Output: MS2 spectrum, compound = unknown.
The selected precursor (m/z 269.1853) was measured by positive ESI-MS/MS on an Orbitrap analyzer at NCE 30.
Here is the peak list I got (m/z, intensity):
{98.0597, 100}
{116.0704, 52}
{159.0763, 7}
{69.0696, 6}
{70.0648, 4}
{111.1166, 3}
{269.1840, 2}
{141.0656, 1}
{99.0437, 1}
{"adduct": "[M+H]+", "formula": "C14H24N2O3", "smiles": "C1(C(=O)O)CC(NC(=O)NC(C)C2CCCCC2)C1"}
